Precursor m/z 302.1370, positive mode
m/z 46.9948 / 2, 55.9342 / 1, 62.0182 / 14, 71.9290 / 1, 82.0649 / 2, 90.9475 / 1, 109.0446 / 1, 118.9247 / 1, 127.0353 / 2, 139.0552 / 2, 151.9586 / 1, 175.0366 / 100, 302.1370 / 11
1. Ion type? [M+H]+
2. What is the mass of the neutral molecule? 301.1290
3. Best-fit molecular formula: C15H18F3NO2
4. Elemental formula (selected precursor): C15H19F3NO2+
5. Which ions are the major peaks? 175.0366 C8H6F3O+
6. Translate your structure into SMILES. c1cc(OC(F)(F)F)ccc1CN1C2CCC1CC(O)C2
7. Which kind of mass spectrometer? Orbitrap ID-X
8. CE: NCE 45%
